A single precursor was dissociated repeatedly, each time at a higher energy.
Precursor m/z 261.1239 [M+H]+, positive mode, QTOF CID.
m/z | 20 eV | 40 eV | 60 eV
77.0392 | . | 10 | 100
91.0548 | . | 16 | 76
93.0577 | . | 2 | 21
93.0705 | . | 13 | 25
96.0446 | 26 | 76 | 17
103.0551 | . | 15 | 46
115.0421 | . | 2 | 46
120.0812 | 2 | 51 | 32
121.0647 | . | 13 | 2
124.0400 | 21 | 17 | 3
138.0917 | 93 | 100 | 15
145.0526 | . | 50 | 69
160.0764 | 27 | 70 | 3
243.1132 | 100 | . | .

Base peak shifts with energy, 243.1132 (C14H15N2O2+) first, then 77.0392 (C6H5+) at the top of the ramp.
formula	C14H16N2O3
smiles	CCc1ccc(O)c(NC(=O)Cc2cc(C)on2)c1
